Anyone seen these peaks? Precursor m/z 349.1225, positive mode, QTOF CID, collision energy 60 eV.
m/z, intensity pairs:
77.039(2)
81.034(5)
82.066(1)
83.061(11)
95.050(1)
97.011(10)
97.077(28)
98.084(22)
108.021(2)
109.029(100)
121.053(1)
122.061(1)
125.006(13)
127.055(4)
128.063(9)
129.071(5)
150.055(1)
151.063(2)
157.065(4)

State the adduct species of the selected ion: [M+H]+
What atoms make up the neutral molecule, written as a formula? C17H20N2O4S
2D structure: c1ccc(S(=O)(=O)Cc2ccoc2C(=O)N2CCNC(C)C2)cc1
Chemical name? 1-{3-[(benzenesulfonyl)methyl]furan-2-carbonyl}-3-methylpiperazine
